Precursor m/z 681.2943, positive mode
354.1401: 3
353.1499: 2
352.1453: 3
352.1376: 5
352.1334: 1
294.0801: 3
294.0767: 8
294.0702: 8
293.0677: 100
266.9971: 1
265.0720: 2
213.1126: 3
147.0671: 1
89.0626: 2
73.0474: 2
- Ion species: [2M+Na]+
- Candidate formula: C13H23N5O3S
- Annotation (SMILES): CCN(C)S(=O)(=O)NC1CCCN(c2cc(C)nn2C)C1=O
- Which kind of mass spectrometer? Bruker timsTOF Pro 2
- Energy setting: 60 eV
- Collision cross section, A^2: 244.7
